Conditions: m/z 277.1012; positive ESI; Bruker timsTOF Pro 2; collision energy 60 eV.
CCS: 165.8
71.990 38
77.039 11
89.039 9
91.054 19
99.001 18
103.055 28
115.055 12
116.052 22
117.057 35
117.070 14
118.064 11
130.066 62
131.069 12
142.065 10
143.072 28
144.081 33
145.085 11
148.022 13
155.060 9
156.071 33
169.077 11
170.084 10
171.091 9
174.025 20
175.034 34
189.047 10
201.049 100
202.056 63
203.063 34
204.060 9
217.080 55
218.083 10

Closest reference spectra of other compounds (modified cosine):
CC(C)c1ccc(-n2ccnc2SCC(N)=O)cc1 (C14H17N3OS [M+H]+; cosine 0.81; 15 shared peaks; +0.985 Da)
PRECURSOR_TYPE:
[M+H]+
Candidate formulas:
C10H19ClF2O4 (-0.3 ppm), C6H18ClFN6OS (+1.4 ppm), C14H16N2O2S (+2.4 ppm), C7H16F3N4O2P (-8.6 ppm); 36 CHNOPSFCl formulas within 10 ppm
Anyone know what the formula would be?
C14H16N2O2S
Substructure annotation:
carboxylic acid; thioether; benzene ring; imidazole
What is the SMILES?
CC(C)c1ccc(-n2ccnc2SCC(=O)O)cc1
